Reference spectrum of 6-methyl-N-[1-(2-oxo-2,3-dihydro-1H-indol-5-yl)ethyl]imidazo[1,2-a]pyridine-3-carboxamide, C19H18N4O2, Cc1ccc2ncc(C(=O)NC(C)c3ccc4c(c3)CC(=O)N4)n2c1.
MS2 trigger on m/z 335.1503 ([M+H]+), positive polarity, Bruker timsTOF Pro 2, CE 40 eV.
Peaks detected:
[92.050 38];
[132.081 66];
[133.077 390];
[159.056 28];
[160.076 196];
[176.083 1000]
